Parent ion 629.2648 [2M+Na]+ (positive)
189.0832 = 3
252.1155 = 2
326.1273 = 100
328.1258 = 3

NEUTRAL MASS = 303.1383
FORMULA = C16H18FN3O2
INSTRUMENT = Bruker timsTOF Pro 2
COLLISION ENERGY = 20/40/60 eV combined
